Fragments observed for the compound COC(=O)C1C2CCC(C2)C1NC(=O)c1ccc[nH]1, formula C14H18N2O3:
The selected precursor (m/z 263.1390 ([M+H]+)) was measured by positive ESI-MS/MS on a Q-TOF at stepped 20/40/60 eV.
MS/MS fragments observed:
94.029 100 C5H4NO+
231.113 69 C13H15N2O2+
170.118 61 C9H16NO2+
138.092 28 C8H12NO+
72.045 16 C3H6NO+
93.070 16 C7H9+
121.066 15 C8H9O+
87.044 14 C4H7O2+
153.091 11 C9H13O2+
77.039 8 C6H5+
93.034 7 C6H5O+
91.055 6 C7H7+
66.034 6 C4H4N+
188.108 6 C12H14NO+
164.071 5 C9H10NO2+
94.065 3 C6H8N+
CCS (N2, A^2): 157.9
